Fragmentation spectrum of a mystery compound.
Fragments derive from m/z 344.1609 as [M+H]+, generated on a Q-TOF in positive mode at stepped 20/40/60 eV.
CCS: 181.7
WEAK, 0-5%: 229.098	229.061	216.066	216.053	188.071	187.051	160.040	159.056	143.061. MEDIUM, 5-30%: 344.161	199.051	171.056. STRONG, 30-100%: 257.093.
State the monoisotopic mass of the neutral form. 343.1532
Ion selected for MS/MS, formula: C18H22N3O4+
Which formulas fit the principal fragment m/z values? 257.093 C14H13N2O3+; 199.051 C11H7N2O2+; 171.056 C10H7N2O+
What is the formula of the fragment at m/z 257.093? C14H13N2O3+
Losses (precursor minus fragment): C4H9NO (morpholine) to 257.093
Empirical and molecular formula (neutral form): C18H21N3O4
Compute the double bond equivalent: 10
What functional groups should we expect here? amide; benzene ring; morpholine; pyrazole
Resolved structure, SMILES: Cn1cc(C(=O)N2CCOCC2)c(-c2ccc3c(c2)OCCCO3)n1
Which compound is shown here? 4-[3-(3,4-dihydro-2H-1,5-benzodioxepin-7-yl)-1-methyl-1H-pyrazole-4-carbonyl]morpholine
